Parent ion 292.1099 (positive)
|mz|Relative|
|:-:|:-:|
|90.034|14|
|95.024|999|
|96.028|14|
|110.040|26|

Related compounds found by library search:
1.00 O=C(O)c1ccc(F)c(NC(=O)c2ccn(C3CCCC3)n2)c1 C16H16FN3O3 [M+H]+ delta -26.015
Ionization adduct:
[M+H]+
Possible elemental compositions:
C14H14FN3O3 (+2.4 ppm), C12H11F2N7 (-6.1 ppm), C9H20F2NO5P (-7.2 ppm), C9H17N5O4S (+8.6 ppm), C8H19ClFN3O5 (+10.0 ppm); 36 CHNOPSFCl formulas within 10 ppm
What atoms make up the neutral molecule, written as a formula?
C14H14FN3O3
Give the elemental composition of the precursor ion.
C14H15FN3O3+
What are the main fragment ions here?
95.024 C4H3N2O+
Anyone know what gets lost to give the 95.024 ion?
C10H12FNO2
Give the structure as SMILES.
CC(C)n1ccc(C(=O)Nc2cc(C(=O)O)ccc2F)n1
Instrument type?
Bruker timsTOF Pro 2
Which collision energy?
60 eV
Collision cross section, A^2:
167.9
